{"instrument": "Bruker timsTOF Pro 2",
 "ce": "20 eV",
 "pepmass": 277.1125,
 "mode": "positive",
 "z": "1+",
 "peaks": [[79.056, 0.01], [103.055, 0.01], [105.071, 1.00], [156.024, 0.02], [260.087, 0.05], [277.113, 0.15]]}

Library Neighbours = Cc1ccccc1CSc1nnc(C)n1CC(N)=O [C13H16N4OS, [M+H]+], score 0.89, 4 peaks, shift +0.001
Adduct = [M+H]+
Formula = C13H16N4OS
Precursor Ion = C13H17N4OS+
Name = 2-(3-methyl-5-{[(3-methylphenyl)methyl]sulfanyl}-4H-1,2,4-triazol-4-yl)acetamide
Smiles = n1nc(SCc2cccc(C)c2)n(CC(N)=O)c1C
